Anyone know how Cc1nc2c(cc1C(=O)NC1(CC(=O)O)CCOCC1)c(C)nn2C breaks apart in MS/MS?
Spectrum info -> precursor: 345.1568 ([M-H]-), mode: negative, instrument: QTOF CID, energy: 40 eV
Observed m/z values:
111.0454	6	C6H7O2-
141.0566	3	C7H9O3-
145.0653	17
160.0882	64	C9H10N3-
203.0940	100	C10H11N4O-
255.1247	22	C14H15N4O-
345.1544	4	C17H21N4O4-
